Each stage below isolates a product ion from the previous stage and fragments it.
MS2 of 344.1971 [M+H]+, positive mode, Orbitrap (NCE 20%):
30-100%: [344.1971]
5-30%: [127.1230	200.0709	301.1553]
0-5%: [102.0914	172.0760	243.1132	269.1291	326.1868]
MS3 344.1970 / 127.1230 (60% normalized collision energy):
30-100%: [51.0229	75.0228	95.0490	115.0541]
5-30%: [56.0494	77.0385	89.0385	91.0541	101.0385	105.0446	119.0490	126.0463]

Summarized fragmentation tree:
C19H26N3O3+, minus C12H11NO3 gives C7H15N2+
formula: C19H25N3O3
smiles: Cc1c(C(=O)N2CCN(CC(C)O)CC2)c2ccccc2n(C)c1=O
